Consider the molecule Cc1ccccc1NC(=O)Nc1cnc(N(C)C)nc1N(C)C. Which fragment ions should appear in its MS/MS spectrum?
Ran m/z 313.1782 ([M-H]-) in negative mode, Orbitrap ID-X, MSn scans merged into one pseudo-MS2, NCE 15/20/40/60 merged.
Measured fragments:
mz <- c(106.0659, 121.0520, 122.0597, 137.0832, 148.0628, 150.0785, 150.0910, 164.0940, 165.1018, 178.1097, 180.1247, 313.1772)
abundance <- c(100, 6, 44, 27, 3, 3, 2, 9, 14, 2, 59, 7)
annotation <- c("C7H8N-", NA, NA, "C6H9N4-", "C6H6N5-", "C6H8N5-", "C7H10N4-", "C7H10N5-", "C7H11N5-", "C8H12N5-", "C8H14N5-", "C16H21N6O-")
